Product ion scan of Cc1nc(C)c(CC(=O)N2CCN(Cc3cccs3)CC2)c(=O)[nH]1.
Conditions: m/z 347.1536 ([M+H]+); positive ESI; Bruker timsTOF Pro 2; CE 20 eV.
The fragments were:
(85.0761,65), (97.0110,418), (137.0713,163), (165.0665,587), (183.0955,1000),
(185.0913,58), (261.0699,28), (347.1545,526)
